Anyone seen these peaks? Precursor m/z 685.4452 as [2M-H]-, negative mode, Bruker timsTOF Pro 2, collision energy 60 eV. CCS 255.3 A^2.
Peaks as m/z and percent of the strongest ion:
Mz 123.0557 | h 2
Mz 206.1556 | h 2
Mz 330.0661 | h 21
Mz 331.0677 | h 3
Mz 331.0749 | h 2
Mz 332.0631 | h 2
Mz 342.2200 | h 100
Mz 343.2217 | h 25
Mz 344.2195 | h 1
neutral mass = 343.2260
precursor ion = C40H57N6O4-
fragments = 342.2200 C20H28N3O2-
formula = C20H29N3O2
rdbe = 8
groups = amide; pyrimidine
smiles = Cc1nc(=O)[nH]c(C)c1CCC(=O)NCC1C2CC3CC(C2)CC1C3
